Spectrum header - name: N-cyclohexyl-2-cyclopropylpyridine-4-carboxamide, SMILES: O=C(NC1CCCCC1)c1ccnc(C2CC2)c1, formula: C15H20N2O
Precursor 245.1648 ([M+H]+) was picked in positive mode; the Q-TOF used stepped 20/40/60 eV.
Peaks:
strong (>30%): 163.0870 [C9H11N2O+] 245.1656 [C15H21N2O+]
medium (5-30%): 80.0497 [C5H6N+] 92.0498 [C6H6N+] 118.0654 [C8H8N+] 119.0719 [C8H9N+] 120.0811 [C8H10N+] 135.0557 [C7H7N2O+]
weak (<5%): 78.0340 [C5H4N+] 91.0544 107.0606 [C6H7N2+] 135.0923 [C8H11N2+]
